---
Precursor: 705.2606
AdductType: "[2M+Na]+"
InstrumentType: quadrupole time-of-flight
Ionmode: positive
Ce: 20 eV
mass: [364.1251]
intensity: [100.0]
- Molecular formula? C16H18F3N3O2
